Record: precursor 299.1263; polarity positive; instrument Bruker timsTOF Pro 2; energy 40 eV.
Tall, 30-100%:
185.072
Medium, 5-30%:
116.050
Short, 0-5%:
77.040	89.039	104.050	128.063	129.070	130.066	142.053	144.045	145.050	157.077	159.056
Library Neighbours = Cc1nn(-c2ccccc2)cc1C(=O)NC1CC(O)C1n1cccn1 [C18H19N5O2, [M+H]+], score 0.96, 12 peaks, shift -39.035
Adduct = [M+H]+
Formula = C14H14N6O2
Smiles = COc1nc(NC(=O)c2cn(-c3ccccc3)nc2C)n[nH]1
